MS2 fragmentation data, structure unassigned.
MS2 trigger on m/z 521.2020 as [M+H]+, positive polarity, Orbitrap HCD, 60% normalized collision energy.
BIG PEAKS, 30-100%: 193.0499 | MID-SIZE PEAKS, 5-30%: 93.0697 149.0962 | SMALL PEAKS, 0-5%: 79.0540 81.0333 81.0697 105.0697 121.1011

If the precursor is [M+H]+, then M = 521.2020 - 1.0073 = 520.1947 Da.
210 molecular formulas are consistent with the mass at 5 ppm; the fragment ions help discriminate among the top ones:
C26H23F3N8O +0.1 ppm, 100%
C21H29N8O6P -0.1 ppm, 100%
C22H29ClN8O5 -0.4 ppm, 100%
C26H32O11 +0.5 ppm, 100%
Result: C26H32O11 (+0.5 ppm, RDBE 11). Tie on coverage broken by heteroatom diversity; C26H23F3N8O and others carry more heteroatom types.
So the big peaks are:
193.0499 C10H9O4+, loss of C16H24O7
149.0962 C10H13O+, loss of C16H20O10
121.1011 C9H13+, loss of C17H20O11
93.0697 C7H9+, loss of C19H24O11
Product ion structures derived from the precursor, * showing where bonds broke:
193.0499 *Oc1cc(O)c2c(=O)cc(C)oc2c1
149.0962 *C(=O)C1=CCC(C(*)(C)C)CC1
121.1011 *C1=CCC(C(*)(C)C)CC1
Here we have cypellocarpin C, C26H32O11, whose SMILES is Cc1cc(=O)c2c(O)cc(OC3OC(COC(=O)C4=CCC(C(C)(C)O)CC4)C(O)C(O)C3O)cc2o1.
Biosynthetic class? Polyketides > Chromanes
